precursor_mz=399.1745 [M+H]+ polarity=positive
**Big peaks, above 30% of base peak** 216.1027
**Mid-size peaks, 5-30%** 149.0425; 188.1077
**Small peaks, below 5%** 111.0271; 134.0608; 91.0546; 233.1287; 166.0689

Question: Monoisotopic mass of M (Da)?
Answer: 398.1664
Question: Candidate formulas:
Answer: C22H26N2O3S (+2.0 ppm), C19H24F6O2 (-2.1 ppm), C17H26F4N2O2S (+5.3 ppm), C24H24F2O3 (-5.3 ppm), C14H25F3N6O2S (-9.9 ppm); 117 CHNOPSFCl formulas within 10 ppm
Question: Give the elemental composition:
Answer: C22H26N2O3S
Question: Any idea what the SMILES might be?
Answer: CC1(CNC(=O)c2ccc(CN3CCCCC3=O)cc2)OCCc2sccc21
Question: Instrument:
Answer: Bruker timsTOF Pro 2
Question: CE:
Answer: 40 eV
Question: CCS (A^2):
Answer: 202.1
